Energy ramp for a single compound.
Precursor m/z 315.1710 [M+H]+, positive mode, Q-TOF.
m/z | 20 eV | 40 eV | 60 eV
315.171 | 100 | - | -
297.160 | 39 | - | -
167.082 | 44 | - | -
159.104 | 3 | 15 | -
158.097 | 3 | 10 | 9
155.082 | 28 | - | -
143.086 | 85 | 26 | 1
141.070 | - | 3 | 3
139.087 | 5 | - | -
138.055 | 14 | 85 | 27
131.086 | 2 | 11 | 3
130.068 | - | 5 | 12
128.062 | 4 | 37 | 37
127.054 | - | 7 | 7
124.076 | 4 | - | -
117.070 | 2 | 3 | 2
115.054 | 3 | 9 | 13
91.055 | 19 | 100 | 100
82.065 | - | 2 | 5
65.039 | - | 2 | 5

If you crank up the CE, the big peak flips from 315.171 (C18H23N2O3+) to 91.055 (C7H7+).
Fragment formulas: 297.160 C18H21N2O2+; 167.082 C8H11N2O2+; 159.104 C11H13N+; 155.082 C7H11N2O2+; 143.086 C11H11+; 138.055 C7H8NO2+; 131.086 C10H11+; 128.062 C10H8+
Which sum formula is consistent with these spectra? C18H22N2O3
2D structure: O=C(c1cc(C(C)C)on1)N1CCC(CO)(c2ccccc2)C1
Which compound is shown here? {3-phenyl-1-[5-(propan-2-yl)-1,2-oxazole-3-carbonyl]pyrrolidin-3-yl}methanol
